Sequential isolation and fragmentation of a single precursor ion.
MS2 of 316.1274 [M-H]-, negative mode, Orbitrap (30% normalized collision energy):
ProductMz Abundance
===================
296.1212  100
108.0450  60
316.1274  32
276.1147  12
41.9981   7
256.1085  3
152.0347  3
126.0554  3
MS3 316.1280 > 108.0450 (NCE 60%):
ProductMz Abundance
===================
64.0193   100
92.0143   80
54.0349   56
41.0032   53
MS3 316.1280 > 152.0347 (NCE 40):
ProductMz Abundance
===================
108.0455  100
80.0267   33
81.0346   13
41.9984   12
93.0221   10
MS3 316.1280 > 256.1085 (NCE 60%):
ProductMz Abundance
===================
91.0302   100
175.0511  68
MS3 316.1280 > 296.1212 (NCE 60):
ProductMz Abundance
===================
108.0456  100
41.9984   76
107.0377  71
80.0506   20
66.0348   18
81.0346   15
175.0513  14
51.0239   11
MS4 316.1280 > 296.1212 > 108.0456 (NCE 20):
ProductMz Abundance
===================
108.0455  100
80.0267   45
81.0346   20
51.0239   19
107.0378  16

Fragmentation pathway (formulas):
C14H17F3N3O2- -(C8H11F3N2O)-> C6H6NO-
C14H17F3N3O2- -(F3H3)-> C14H14N3O2-
C14H17F3N3O2- -(FH)-> C14H16F2N3O2- -(C8H10F2N2O)-> C6H6NO-
{"formula": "C14H18F3N3O2", "smiles": "Cn1cc(C(=O)NC2CCN(CC(F)(F)F)CC2)ccc1=O"}
